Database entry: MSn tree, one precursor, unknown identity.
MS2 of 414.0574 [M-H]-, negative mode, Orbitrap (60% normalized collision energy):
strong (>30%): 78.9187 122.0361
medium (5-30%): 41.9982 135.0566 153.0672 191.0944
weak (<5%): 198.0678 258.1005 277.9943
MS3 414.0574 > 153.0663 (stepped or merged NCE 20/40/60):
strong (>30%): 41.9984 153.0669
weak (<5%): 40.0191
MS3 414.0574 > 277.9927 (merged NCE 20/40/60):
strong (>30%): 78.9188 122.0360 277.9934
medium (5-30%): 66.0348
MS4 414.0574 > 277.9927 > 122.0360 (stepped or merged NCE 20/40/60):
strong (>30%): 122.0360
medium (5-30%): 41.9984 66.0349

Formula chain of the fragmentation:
C18H17BrN5O2- -(C7H8N2O)-> C11H9BrN3O- -(C6H5Br)-> C5H4N3O-
Predicted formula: C18H18BrN5O2
Structure, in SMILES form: CCCc1cc(=O)nc(-n2nc(C)cc2NC(=O)c2ccccc2Br)[nH]1
